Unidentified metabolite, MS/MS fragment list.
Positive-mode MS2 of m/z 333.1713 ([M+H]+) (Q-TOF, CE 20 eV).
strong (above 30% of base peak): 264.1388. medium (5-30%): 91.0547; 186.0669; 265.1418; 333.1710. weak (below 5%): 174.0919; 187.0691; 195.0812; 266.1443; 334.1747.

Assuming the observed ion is [M+H]+, M is 333.1713 - 1.0073 = 332.1640 Da.
Mass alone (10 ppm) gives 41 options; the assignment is C20H20N4O, error +0.9 ppm, RDBE 13.
MS2 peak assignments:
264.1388 C18H18NO+, loss of C2H3N3
186.0669 C10H8N3O+, loss of C10H13N
91.0547 C7H7+, loss of C13H14N4O; benzyl/tropylium
Explained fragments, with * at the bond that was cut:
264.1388 *Cc1ccccc1C(=O)N(Cc1ccccc1)C1CC1
186.0669 *C(=O)c1ccccc1Cn1cncn1
91.0547 *Cc1ccccc1
The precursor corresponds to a C20H20N4O species with structure O=C(c1ccccc1Cn1cncn1)N(Cc1ccccc1)C1CC1.
